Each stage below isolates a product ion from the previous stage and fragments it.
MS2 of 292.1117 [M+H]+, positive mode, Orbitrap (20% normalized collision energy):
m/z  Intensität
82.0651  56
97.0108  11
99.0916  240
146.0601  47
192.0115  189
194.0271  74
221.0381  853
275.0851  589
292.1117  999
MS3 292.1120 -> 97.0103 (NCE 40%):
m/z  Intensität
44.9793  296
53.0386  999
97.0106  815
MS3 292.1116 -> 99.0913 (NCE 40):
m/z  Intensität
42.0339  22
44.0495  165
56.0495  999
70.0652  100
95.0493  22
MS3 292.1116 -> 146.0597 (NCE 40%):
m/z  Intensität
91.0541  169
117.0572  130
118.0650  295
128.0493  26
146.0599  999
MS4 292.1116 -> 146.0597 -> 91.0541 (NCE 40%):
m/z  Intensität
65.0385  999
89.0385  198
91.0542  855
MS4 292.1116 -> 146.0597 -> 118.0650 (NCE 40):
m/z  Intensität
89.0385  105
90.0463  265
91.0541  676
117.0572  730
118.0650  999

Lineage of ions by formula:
C14H18N3O2S+ -(C9H7NO2S)-> C5H11N2+
Formula	C14H17N3O2S
Smiles	NC1CCN(S(=O)(=O)c2cccc3cnccc23)CC1
